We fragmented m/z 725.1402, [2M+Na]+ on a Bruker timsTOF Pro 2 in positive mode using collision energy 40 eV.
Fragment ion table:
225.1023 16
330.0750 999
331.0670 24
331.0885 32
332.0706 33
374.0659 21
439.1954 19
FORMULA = C14H16F3NO4S
PRECURSOR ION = C28H32F6N2NaO8S2+
